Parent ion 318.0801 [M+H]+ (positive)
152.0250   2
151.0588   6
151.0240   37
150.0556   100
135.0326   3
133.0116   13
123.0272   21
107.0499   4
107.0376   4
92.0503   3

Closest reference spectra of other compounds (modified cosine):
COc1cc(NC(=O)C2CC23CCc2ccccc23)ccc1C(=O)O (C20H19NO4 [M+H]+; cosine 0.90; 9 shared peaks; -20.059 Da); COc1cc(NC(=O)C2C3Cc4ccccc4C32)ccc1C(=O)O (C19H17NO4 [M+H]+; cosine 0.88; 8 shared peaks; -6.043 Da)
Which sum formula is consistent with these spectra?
C16H15NO4S
What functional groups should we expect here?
carboxylic acid; amide; methoxy; benzene ring; thiophene
Proposed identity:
rac-2-methoxy-4-[(1R,2R)-2-(thiophen-3-yl)cyclopropaneamido]benzoic acid
Propose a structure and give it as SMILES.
COc1cc(NC(=O)C2CC2c2ccsc2)ccc1C(=O)O
Instrument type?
Bruker timsTOF Pro 2
Collision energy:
40 eV
CCS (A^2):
181.9
